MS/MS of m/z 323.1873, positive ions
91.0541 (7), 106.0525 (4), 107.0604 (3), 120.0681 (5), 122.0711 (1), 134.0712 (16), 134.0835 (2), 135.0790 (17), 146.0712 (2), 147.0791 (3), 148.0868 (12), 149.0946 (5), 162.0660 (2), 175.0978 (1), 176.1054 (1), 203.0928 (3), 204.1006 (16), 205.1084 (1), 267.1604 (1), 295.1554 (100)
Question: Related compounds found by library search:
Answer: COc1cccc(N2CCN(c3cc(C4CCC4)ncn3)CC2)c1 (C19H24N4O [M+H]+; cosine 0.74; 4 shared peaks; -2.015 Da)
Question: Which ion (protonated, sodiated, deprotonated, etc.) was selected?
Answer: [M+H]+
Question: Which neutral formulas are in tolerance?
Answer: C19H22N4O (+2.1 ppm), C15H27FO6 (+2.7 ppm), C17H27N2O2P (-3.1 ppm), C19H30S2 (+3.5 ppm); 13 CHNOPSFCl formulas within 5 ppm
Question: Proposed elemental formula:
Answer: C19H22N4O
Question: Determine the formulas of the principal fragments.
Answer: 295.1554 C17H19N4O+; 135.0790 C7H9N3+; 134.0712 C7H8N3+
Question: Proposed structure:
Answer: c1cccc(CN2CCN(c3cc(C4CCC4)ncn3)CC2=O)c1
Question: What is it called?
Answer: 1-Benzyl-4-(6-cyclobutylpyrimidin-4-yl)piperazin-2-one
Question: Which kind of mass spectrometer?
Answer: Orbitrap ID-X
Question: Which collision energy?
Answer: NCE 60
